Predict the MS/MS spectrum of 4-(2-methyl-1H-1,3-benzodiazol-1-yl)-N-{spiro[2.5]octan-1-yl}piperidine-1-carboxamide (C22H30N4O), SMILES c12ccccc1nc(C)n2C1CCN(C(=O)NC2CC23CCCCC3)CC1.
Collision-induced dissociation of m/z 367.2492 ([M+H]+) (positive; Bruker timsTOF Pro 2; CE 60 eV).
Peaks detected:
65.0389:40 67.0545:218 82.0656:111 84.0809:999 92.0502:134 109.1025:33 110.0604:68 133.0766:907
CCS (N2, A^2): 196.7
